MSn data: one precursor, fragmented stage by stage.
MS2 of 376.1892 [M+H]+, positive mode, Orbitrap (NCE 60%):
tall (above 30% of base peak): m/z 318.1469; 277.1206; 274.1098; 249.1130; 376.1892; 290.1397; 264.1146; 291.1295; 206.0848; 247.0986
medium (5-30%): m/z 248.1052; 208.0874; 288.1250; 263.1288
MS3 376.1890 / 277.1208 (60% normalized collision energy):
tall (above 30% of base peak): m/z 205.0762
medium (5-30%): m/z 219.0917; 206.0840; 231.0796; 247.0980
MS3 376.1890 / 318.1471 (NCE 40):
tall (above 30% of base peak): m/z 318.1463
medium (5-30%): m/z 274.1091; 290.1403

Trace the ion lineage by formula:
C20H22N7O+, minus C5H9NO gives C15H13N6+
C20H22N7O+, minus C3H6O gives C17H16N7+
1. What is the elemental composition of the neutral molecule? C20H21N7O
2. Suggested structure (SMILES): CC1COCCN1c1cc(-c2ccnn2C)c2ccnc(-c3ccn[nH]3)c2n1
